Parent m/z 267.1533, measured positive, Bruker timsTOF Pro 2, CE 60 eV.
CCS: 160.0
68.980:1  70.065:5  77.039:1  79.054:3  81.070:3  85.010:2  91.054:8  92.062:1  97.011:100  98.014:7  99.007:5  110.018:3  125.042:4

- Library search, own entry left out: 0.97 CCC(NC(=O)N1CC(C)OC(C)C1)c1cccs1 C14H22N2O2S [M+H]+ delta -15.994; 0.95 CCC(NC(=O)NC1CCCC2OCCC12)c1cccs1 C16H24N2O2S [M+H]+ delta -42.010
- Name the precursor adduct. [M+H]+
- Neutral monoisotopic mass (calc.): 266.1453
- Possible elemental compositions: C14H22N2OS (+2.8 ppm), C10H22N2O6 (-6.6 ppm), C16H23ClO (+8.6 ppm), C7H19FN8S (+8.6 ppm); 15 CHNOPSFCl formulas within 10 ppm
- Which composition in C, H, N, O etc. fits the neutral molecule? C14H22N2OS
- Loss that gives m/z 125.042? C7H14N2O
- Which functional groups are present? amide; primary amine; thiophene
- Assigned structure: c1(CC(C)N(C)C(=O)CC2(N)CCC2)cccs1
